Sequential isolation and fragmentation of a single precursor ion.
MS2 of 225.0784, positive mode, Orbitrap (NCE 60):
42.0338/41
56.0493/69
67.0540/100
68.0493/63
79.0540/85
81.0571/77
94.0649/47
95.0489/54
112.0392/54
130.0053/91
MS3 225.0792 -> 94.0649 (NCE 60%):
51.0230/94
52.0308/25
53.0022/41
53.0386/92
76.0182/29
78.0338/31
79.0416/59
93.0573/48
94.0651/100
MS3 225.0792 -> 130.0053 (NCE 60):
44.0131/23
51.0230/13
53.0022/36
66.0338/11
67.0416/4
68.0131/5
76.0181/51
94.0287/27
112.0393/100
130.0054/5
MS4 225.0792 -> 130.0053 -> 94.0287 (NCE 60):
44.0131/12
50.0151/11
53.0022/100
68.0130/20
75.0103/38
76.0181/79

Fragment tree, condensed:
C11H14ClN2O+ -(C5H6ClNO)-> C6H8N+
C11H14ClN2O+ -(C6H9N)-> C5H5ClNO+ -(ClH)-> C5H4NO+
Q: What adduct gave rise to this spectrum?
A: [M+H]+
Q: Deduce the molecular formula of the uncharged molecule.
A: C11H13ClN2O
Q: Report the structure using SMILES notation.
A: Clc1ccc(OCC2CC3CC3N2)cn1
Q: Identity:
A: Ropanicant
